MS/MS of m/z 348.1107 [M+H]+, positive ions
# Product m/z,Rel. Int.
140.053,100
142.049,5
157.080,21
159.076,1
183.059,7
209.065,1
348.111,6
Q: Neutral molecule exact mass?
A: 347.1028
Q: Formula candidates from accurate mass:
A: C9H20Cl2FN7O2 (-1.5 ppm), C13H16F3N5OS (+1.9 ppm), C16H23Cl2NO3 (-6.0 ppm), C15H17ClF3N3O (+6.3 ppm); 80 CHNOPSFCl formulas within 10 ppm
Q: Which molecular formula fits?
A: C13H16F3N5OS
Q: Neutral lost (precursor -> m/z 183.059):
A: C5H6F3N3
Q: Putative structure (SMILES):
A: CCC(C)(NC(=O)Nc1cnn(CC(F)(F)F)c1)c1nccs1
Q: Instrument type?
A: Bruker timsTOF Pro 2
Q: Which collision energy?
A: 20 eV
Q: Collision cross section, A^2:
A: 172.0
